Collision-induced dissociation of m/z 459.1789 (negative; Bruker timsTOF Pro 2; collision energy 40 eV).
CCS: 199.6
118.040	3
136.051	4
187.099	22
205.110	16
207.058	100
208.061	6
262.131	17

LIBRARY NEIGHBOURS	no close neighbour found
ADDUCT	[M+HCOO]-
NEUTRAL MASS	414.1816
FORMULA	C20H23FN6O3
PRECURSOR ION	C21H24FN6O5-
FRAGMENTS	262.131 C12H16N5O2-; 207.058 C10H8FN2O2-; 187.099 C10H11N4-
SMILES	NC(=O)c1cccnc1N1CCN(C(=O)CNC(=O)NCc2ccc(F)cc2)CC1
